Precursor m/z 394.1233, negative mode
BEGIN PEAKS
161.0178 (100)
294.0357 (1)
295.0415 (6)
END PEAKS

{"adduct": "[M-H]-", "neutral_mass": "395.1304", "formula": "C21H21N3O3S", "smiles": "O=C(Nc1ccc(OCC2CCOCC2)cc1)c1cnc(-c2ccncc2)s1", "instrument": "Bruker timsTOF Pro 2", "collision_energy": "40 eV", "ccs": "222.6"}
